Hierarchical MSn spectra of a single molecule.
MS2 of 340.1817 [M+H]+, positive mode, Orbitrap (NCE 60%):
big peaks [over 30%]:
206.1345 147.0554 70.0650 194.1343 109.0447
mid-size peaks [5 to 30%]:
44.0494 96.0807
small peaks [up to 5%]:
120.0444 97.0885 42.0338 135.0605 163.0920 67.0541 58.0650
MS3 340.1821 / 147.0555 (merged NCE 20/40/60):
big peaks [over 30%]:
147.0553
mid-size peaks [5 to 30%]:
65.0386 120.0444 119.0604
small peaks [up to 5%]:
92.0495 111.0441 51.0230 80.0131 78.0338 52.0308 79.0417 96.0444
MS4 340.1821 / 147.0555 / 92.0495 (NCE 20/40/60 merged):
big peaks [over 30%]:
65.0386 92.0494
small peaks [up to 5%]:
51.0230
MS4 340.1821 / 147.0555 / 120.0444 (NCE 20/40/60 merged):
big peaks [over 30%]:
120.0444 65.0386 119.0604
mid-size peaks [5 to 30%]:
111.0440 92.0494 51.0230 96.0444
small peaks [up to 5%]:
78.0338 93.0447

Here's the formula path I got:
C20H23FN3O+, minus C12H16FN gives C8H7N2O+, minus C2HNO gives C6H6N+
C20H23FN3O+, minus C12H16FN gives C8H7N2O+, minus CHN gives C7H6NO+
Formula: C20H22FN3O
Smiles: Oc1ccc2nc(CN3CCC(Cc4ccccc4F)CC3)[nH]c2c1
